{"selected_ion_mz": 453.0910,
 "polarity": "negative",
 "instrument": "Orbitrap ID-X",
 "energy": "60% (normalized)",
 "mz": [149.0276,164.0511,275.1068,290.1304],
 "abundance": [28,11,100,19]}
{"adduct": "[M+Cl]-", "formula": "C20H20ClFN4O3", "groups": "amide, methoxy, benzene ring, indole, piperidine, aryl fluoride, aryl chloride", "smiles": "COc1ccc(F)c2[nH]c(C(=O)NC3CCN(C(=O)c4cc(Cl)c[nH]4)CC3)cc12"}
